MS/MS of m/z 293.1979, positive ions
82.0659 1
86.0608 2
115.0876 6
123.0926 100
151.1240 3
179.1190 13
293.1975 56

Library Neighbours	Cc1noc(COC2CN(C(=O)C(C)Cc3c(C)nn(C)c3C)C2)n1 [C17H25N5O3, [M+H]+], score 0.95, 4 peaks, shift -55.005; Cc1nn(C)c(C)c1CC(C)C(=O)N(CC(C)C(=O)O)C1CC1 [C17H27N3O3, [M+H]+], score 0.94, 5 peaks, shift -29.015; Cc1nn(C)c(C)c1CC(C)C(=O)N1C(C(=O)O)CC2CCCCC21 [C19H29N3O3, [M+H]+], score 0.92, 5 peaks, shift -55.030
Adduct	[M+H]+
Formula	C15H24N4O2
Fragments	179.1190 C10H15N2O+; 123.0926 C7H11N2+; 115.0876 C5H11N2O+
Rdbe	6
Smiles	CNC(=O)C1CN(C(=O)C(C)Cc2c(C)nn(C)c2C)C1
Instrument	Bruker timsTOF Pro 2
Collision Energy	stepped 20/40/60 eV
Ccs	164.1
